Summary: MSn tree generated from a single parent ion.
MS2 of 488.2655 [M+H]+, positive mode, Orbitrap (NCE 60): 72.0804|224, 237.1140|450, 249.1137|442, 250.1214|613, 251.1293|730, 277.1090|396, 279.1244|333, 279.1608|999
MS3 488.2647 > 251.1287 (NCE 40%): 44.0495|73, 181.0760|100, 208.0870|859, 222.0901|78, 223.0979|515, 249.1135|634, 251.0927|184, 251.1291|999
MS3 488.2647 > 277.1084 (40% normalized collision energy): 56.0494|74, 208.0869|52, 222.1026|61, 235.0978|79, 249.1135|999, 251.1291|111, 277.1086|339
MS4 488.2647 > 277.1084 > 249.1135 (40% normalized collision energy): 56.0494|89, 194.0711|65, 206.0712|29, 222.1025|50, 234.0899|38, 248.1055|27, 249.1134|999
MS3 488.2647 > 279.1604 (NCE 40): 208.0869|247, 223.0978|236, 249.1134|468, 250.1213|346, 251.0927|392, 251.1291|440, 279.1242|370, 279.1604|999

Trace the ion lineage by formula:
C28H34N5O3+ -(C13H19NO3)-> C15H15N4+
C28H34N5O3+ -(C12H21NO2)-> C16H13N4O+ -(CO)-> C15H13N4+
C28H34N5O3+ -(C11H15NO3)-> C17H19N4+
Question: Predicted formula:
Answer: C28H33N5O3
Question: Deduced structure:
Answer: c1nc(N(CC)CC)c2c(n1)c(-c1ccccc1)cn2CC(=O)NCCc1ccc(OC)c(OC)c1
